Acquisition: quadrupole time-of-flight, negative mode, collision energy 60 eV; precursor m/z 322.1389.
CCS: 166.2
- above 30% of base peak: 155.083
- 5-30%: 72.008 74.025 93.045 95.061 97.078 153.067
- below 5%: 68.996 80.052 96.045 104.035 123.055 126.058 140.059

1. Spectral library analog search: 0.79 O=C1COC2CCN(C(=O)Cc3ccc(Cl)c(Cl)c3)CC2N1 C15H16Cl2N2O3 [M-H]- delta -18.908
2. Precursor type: [M-H]-
3. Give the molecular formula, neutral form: C13H20F3N3O3
4. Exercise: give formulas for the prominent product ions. 155.083 C7H11N2O2-; 153.067 C7H9N2O2-; 97.078 C5H9N2-; 95.061 C5H7N2-; 93.045 C5H5N2-; 74.025 C2H4NO2-; 72.008 C2H2NO2-
5. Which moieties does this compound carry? lactam, urea, piperidine, morpholine, trifluoromethyl
6. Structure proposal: C1(=O)COC2CCN(C(=O)NC(C(C)C)C(F)(F)F)CC2N1
